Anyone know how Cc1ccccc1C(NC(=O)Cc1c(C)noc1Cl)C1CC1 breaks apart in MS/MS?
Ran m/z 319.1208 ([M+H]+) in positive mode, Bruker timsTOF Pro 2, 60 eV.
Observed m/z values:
105.071 999 C8H9+
130.078 459 C10H10+
91.055 437 C7H7+
115.055 431 C9H7+
75.995 340 C2H3ClN+
129.070 292 C10H9+
117.070 258 C9H9+
128.063 186 C10H8+
77.039 137 C6H5+
133.088 127 C9H11N+
79.055 120 C6H7+
